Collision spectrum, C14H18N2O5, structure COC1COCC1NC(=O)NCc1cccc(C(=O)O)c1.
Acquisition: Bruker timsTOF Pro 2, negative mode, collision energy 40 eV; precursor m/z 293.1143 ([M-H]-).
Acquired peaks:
77.040; 32 C6H5-
82.030; 44 C4H4NO-
84.046; 90 C4H6NO-
86.061; 23 C4H8NO-
102.036; 12 C7H4N-
104.050; 35 C7H6N-
105.033; 10
106.066; 88 C7H8N-
108.033; 38 C5H4N2O-
110.024; 41 C5H4NO2-
114.044; 22 C4H6N2O2-
127.052; 25 C5H7N2O2-
129.066; 41 C5H9N2O2-
131.061; 100 C8H7N2-
132.045; 51 C8H6NO-
141.044; 8
142.066; 9
150.057; 21 C8H8NO2-
159.077; 31 C6H11N2O3-
170.074; 9
CCS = 168.6
